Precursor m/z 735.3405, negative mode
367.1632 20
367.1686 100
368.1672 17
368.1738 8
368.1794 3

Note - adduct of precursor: [2M-H]-
Composition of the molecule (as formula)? C21H24N2O4
Formula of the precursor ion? C42H47N4O8-
Which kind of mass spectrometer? Bruker timsTOF Pro 2
Collision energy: 40 eV
Collision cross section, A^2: 263.7
